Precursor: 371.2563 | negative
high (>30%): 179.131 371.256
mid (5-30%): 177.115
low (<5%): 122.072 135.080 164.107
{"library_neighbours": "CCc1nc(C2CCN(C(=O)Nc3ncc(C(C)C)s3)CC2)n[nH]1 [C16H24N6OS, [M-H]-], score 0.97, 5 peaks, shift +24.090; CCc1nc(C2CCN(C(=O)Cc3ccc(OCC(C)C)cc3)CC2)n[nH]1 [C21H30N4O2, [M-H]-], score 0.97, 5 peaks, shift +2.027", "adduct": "[M-H]-", "formula": "C20H32N6O", "fragments": "179.131 C9H15N4-, 177.115 C9H13N4-, 164.107 C10H14NO-", "smiles": "CCc1nc(C2CCN(C(=O)Cc3c(C)nn(CC(C)C)c3C)CC2)n[nH]1", "instrument": "Bruker timsTOF Pro 2", "collision_energy": "20/40/60 eV combined", "ccs": "204.3"}
